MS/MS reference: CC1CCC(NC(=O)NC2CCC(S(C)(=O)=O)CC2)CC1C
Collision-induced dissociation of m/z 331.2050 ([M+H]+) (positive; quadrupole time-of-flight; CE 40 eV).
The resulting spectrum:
**Dominant (> 30 %)** 81.070 [C6H9+]	178.090 [C7H16NO2S+]	81.000 [CH5O2S+]
**Intermediate (5–30 %)** 161.063 [C7H13O2S+]	79.054 [C6H7+]	69.070 [C5H9+]
**Minor (≤ 5 %)** 111.117 [C8H15+]	98.096 [C6H12N+]	180.086	77.038 [C6H5+]
Collision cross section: 183.7
